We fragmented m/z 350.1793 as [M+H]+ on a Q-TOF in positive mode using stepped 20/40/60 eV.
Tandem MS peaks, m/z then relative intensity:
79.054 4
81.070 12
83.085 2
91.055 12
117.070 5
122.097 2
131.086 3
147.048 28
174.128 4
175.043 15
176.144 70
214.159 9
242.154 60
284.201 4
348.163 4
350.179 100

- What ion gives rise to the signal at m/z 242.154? C16H20NO+
- Neutral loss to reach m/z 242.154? C3H8O2S
- Elemental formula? C19H27NO3S
- Which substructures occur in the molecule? amide, sulfone, benzene ring, piperidine
- Top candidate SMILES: O=C(CC1CCCS(=O)(=O)C1)N1CCC(Cc2ccccc2)CC1
